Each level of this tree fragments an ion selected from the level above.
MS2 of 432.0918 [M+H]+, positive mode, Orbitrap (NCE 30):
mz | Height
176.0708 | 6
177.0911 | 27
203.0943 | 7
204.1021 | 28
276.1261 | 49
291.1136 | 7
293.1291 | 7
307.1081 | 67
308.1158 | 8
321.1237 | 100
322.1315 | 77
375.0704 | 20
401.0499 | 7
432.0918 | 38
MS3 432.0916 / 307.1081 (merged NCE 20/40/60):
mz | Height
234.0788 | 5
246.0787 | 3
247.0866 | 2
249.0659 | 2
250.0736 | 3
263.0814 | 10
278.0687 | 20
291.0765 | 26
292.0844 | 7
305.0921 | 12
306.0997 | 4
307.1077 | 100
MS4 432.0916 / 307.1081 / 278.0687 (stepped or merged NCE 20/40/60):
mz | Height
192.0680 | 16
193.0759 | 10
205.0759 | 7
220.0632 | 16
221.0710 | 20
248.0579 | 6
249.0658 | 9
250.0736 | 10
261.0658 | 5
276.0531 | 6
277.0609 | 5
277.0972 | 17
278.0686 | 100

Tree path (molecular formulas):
C20H23BrN3O3+, minus C2H8BrN gives C18H15N2O3+, minus C2H5 gives C16H10N2O3+
formula	C20H22BrN3O3
smiles	CNC(=O)N1N=C(c2ccc(Br)cc2)c2cc(OC)c(OC)cc2CC1C
